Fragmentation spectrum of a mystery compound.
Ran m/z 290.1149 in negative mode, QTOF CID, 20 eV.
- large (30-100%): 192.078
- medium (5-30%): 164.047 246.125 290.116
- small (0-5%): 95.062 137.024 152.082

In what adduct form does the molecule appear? [M-H]-. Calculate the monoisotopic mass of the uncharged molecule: 291.1219. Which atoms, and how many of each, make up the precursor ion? C14H16N3O4-. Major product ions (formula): 246.125 C13H16N3O2-. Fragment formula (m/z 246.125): C13H16N3O2-. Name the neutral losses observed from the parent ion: CO2 (carbon dioxide) to 246.125. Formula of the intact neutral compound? C14H17N3O4. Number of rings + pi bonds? 8. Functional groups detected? carboxylic acid, amide, furan, pyrazole. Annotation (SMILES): c1c(C(=O)N(C)Cc2cc(C(=O)O)c(C)o2)cnn1CC.
